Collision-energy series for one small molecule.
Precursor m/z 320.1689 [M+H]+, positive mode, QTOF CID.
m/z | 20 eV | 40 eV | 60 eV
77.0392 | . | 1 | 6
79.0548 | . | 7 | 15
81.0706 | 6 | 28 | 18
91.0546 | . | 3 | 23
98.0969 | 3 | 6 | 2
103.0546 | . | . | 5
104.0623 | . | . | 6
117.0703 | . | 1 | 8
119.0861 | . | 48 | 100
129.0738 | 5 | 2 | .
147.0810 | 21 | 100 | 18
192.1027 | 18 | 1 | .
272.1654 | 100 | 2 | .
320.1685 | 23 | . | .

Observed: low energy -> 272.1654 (C17H22NO2+) base peak; high energy -> 119.0861 (C9H11+) base peak.
Key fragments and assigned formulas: 272.1654 C17H22NO2+, 192.1027 C11H14NO2+, 147.0810 C10H11O+, 119.0861 C9H11+, 91.0546 C7H7+, 81.0706 C6H9+, 79.0548 C6H7+. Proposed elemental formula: C18H25NO2S. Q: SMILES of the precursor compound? CSC1CCCC(NC(=O)C2Cc3cc(C)c(C)cc3O2)C1.
